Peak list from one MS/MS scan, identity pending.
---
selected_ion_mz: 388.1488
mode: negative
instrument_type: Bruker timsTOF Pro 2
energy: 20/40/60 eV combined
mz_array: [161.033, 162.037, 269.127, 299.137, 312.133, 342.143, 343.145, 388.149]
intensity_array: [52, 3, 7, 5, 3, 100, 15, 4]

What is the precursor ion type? [M+HCOO]-. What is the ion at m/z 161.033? C6H4F3N2-. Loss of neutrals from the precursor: CH2O2 (formic acid from the adduct) to 342.143. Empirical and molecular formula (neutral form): C16H20F3N3O2. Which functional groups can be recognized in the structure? amide; pyridine; piperidine; trifluoromethyl. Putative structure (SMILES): FC(F)(F)c1cc(N2CCC(C3OCCC3C(N)=O)CC2)ccn1.
